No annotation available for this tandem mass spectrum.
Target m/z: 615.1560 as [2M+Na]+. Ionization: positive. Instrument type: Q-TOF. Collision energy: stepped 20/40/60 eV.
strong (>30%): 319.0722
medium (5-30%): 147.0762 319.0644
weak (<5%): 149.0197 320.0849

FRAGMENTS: 319.0722 C13H16N2NaO4S+
FORMULA: C13H16N2O4S
SMILES: O=C(O)CC1CN(C(=O)c2csc(C3CC3)n2)CCO1
